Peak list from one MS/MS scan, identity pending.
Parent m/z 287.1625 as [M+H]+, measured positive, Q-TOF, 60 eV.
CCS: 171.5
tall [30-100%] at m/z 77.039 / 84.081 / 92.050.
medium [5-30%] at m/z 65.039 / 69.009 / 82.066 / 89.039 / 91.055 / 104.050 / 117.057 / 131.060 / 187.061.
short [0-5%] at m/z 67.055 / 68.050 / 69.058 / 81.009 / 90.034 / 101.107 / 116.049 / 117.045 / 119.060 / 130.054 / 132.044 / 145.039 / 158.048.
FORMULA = C14H18N6O
SMILES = CC1C(N)CCN1C(=O)Nc1cnn(-c2ccccc2)n1
